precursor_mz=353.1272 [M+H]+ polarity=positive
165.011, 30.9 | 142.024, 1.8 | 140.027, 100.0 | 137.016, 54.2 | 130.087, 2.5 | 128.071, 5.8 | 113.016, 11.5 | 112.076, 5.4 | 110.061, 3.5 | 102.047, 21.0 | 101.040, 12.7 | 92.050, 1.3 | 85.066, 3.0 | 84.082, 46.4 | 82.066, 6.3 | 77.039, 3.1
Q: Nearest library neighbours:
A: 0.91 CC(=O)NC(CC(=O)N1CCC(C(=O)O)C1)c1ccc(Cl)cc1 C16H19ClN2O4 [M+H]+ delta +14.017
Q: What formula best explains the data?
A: C17H21ClN2O4
Q: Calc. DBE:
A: 8
Q: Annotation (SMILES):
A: CC(=O)NC(CC(=O)N1CCC(C)(C(=O)O)C1)c1ccc(Cl)cc1
Q: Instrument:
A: Bruker timsTOF Pro 2
Q: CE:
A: 60 eV
Q: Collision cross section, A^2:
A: 183.1
